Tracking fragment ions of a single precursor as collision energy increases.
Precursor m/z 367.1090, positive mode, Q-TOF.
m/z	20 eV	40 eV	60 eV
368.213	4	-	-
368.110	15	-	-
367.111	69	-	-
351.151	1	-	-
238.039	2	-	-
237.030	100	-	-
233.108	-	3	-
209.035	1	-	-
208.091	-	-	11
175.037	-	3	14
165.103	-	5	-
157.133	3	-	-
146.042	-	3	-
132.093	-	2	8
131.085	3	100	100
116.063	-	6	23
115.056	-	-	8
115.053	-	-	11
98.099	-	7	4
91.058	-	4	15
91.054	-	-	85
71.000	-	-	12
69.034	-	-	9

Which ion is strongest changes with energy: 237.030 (C8H10N2NaO3S+) at the low end, 131.085 (C10H11+) at the high end.
{"adduct": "[M+Na]+", "formula": "C18H20N2O3S", "smiles": "CC(=O)Nc1ccc(S(=O)(=O)NC2CCc3cc(C)ccc32)cc1"}
